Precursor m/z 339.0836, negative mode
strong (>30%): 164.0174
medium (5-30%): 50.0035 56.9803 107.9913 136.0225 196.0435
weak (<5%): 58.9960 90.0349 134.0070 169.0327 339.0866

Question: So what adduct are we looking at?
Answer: [M-H]-
Question: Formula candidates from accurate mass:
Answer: C15H15ClF2N4O (+1.9 ppm), C15H20N2O3S2 (-1.9 ppm), C17H21ClO3S (+2.6 ppm), C13H11F3N6O2 (+3.9 ppm); 46 CHNOPSFCl formulas within 5 ppm
Question: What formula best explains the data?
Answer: C15H20N2O3S2
Question: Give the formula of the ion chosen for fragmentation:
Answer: C15H19N2O3S2-
Question: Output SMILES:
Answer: c12c(sc(NC(=S)NC(=O)C(C)(C)C)c1C(=O)OC)CCC2
Question: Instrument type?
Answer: Orbitrap ID-X, MSn scans merged into one pseudo-MS2
Question: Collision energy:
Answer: NCE 15/20/40/60 merged
